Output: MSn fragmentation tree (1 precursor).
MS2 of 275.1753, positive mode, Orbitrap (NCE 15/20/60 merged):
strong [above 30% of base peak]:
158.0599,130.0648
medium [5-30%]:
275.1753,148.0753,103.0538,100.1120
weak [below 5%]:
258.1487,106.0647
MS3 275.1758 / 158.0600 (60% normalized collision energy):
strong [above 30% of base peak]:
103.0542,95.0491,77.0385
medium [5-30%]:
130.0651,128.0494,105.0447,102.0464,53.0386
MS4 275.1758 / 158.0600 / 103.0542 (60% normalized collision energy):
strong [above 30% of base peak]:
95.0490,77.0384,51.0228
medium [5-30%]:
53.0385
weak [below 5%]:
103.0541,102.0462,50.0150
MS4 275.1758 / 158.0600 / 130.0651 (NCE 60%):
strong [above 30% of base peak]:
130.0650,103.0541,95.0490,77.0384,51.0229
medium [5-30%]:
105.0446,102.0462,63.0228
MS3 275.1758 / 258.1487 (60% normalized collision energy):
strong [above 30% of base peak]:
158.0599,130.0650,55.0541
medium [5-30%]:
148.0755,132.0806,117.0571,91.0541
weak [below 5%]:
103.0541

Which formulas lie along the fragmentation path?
C16H23N2O2+, minus C6H15NO gives C10H8NO+, minus C2HNO gives C8H7+
C16H23N2O2+, minus C6H15NO gives C10H8NO+, minus CO gives C9H8N+
C16H23N2O2+, minus H3N gives C16H20NO2+
Which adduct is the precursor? [M+H]+
State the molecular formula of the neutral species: C16H22N2O2
Report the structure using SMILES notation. c1cc(C(=O)NC(CO)C(C)CC)cc2c1ccn2C
